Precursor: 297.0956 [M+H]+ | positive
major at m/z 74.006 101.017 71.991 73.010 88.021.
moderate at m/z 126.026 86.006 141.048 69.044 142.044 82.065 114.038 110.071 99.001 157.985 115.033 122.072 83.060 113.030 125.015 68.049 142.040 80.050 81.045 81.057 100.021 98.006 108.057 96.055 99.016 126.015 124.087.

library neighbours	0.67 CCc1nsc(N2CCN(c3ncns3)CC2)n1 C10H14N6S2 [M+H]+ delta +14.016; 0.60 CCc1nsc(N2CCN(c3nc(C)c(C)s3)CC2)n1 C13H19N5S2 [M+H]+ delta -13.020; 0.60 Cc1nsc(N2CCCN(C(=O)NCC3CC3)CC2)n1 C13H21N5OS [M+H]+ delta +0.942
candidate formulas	C12H22Cl2N2S (+0.8 ppm), C11H16N6S2 (+1.8 ppm), C12H18F2O4S (-3.6 ppm); 44 CHNOPSFCl formulas within 10 ppm
formula	C11H16N6S2
groups	piperazine
smiles	Cc1nsc(N2CCN(c3nc(C)ns3)C(C)C2)n1
instrument	Bruker timsTOF Pro 2
collision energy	60 eV
ccs	167.6
